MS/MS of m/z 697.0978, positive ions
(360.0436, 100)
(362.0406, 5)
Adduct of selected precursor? [2M+Na]+
Q: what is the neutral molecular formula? C16H16ClNO3S
MS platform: Bruker timsTOF Pro 2
CE: 40 eV
Collision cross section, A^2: 255.7
